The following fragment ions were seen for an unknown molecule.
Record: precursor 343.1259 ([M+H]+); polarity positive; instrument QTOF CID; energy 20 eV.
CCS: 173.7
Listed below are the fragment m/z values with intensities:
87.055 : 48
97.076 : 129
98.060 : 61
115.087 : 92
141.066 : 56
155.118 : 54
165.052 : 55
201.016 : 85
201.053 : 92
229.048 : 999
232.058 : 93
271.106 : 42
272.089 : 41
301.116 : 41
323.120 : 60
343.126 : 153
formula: C16H17F3N2O3
name: 1-[2-(prop-2-en-1-yloxy)-5-(trifluoromethyl)benzoyl]-1,4-diazepan-5-one
smiles: C=CCOc1ccc(C(F)(F)F)cc1C(=O)N1CCNC(=O)CC1
